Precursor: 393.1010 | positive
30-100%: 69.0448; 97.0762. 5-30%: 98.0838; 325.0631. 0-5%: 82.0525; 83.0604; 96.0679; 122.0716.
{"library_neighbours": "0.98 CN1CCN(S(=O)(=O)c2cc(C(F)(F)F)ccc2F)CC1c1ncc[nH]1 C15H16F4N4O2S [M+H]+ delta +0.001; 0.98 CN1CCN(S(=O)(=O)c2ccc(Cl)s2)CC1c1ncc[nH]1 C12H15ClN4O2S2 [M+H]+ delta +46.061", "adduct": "[M+H]+", "neutral_mass": "392.0930", "formula": "C15H16F4N4O2S", "smiles": "CN1CCN(S(=O)(=O)c2ccc(F)c(C(F)(F)F)c2)CC1c1ncc[nH]1", "instrument": "Bruker timsTOF Pro 2", "collision_energy": "40 eV", "ccs": "182.1"}
